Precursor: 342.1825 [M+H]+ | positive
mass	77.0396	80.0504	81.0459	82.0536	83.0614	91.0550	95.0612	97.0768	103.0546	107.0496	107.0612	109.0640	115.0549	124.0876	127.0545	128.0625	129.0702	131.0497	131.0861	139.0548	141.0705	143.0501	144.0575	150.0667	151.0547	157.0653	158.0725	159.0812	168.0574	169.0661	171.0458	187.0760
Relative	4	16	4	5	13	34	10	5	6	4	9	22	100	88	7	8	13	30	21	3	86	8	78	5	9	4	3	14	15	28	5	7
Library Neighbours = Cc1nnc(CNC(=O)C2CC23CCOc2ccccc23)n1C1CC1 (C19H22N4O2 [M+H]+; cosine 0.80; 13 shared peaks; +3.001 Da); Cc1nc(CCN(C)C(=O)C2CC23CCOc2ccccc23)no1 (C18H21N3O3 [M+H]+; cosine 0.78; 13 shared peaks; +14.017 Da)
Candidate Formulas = C19H23N3O3 (+3.8 ppm), C15H29ClFNO4 (-5.0 ppm), C12H28FN5OS2 (+9.7 ppm); 40 CHNOPSFCl formulas within 10 ppm
Formula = C19H23N3O3
Fragments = 144.0575 C8H6N3+, 141.0705 C11H9+, 124.0876 C6H10N3+, 115.0549 C9H7+, 91.0550 C7H7+
Smiles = COCCc1cc(NC(=O)C2CC23CCOc2ccccc23)n(C)n1
Instrument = Bruker timsTOF Pro 2
Collision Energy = 60 eV
Ccs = 190.1
